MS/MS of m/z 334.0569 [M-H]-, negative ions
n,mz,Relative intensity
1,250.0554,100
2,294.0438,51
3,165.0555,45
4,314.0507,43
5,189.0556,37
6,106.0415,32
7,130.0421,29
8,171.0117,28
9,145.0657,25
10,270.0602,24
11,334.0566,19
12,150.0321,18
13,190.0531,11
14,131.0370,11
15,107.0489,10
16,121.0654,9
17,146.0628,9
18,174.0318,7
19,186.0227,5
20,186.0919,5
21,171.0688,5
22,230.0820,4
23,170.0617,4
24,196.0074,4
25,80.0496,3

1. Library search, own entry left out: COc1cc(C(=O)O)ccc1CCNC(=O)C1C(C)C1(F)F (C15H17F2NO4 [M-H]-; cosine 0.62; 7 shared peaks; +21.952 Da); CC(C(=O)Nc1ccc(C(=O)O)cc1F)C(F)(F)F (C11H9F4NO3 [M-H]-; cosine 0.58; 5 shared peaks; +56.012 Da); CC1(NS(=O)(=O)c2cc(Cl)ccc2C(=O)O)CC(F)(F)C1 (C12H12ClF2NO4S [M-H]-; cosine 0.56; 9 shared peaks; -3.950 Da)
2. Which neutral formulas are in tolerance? C13H15F2NO5S (+0.8 ppm), C16H12ClF2N3O (+1.4 ppm), C14H17ClF2NO2P (-3.5 ppm), C12H18Cl2F3NO2 (-7.4 ppm), C9H17ClF2N3O4P (+8.5 ppm); 85 CHNOPSFCl formulas within 10 ppm
3. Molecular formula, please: C13H15F2NO5S
4. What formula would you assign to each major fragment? 314.0507 C13H13FNO5S-, 294.0438 C13H12NO5S-, 106.0415 C7H6O-
5. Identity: 4-[(3,3-difluoro-1-methylcyclobutyl)sulfamoyl]-2-methoxybenzoic acid
6. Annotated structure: COc1cc(S(=O)(=O)NC2(C)CC(F)(F)C2)ccc1C(=O)O
7. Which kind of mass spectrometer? Bruker timsTOF Pro 2
8. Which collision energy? 20/40/60 eV combined
9. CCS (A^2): 172.3
